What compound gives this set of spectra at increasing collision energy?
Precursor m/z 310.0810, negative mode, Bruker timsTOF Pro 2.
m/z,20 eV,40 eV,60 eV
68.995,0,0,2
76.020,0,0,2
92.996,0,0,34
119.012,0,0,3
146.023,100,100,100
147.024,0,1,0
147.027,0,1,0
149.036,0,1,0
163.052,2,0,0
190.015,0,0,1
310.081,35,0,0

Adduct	[M-H]-
Fragments	146.023 C6H3F3N-
Formula	C14H12F3N3O2
Smiles	COc1ncc(C)cc1NC(=O)c1cccnc1C(F)(F)F
